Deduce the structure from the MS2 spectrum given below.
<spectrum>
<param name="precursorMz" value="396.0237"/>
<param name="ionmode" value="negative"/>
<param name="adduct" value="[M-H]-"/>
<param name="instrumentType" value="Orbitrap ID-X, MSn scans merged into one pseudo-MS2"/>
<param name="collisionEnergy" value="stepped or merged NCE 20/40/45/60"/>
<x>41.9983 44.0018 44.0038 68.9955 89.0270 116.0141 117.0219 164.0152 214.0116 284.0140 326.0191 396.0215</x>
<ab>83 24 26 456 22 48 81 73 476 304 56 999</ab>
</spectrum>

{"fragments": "326.0191 C15H8ClF3NO2-, 214.0116 C9H3F3NO2-, 117.0219 C7H3NO-, 68.9955 CF3-, 41.9983 CNO-", "formula": "C16H10ClF6NO2", "rdbe": "9", "smiles": "O=C(Nc1ccc(C(O)(C(F)(F)F)C(F)(F)F)cc1)c1ccccc1Cl"}
